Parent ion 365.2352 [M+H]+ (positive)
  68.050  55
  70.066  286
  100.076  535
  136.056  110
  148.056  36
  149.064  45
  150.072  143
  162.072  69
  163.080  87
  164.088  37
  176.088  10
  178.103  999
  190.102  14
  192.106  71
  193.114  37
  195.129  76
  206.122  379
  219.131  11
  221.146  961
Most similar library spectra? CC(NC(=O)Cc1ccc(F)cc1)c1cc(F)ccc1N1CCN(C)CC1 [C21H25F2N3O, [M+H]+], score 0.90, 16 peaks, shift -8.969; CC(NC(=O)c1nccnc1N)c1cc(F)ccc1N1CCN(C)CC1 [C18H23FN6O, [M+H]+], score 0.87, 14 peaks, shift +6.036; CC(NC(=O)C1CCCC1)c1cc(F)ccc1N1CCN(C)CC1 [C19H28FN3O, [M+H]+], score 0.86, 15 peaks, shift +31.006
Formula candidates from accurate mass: C19H29FN4O2 (+1.3 ppm), C9H27F3N10O2 (+2.4 ppm), C12H26F2N10O (+5.5 ppm), C14H27F3N8 (-8.7 ppm), C15H25FN10 (+8.7 ppm); 31 CHNOPSFCl formulas within 10 ppm
Which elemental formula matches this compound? C19H29FN4O2
Output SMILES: C(C)(NC(=O)C1CC(OC)CN1)c1cc(F)ccc1N1CCN(C)CC1
Instrument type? Bruker timsTOF Pro 2
Collision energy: 40 eV
CCS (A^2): 180.5
